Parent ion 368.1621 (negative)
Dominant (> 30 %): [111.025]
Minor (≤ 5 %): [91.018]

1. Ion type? [M+HCOO]-
2. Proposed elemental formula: C16H22FN3O3
3. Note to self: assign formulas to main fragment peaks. 111.025 C6H4FO-
4. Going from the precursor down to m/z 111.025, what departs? C11H19N3O4
5. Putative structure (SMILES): NC(=O)C1CCN(CC(=O)NCCOc2cccc(F)c2)CC1
6. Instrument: Bruker timsTOF Pro 2
7. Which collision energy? 40 eV
8. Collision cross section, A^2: 186.6
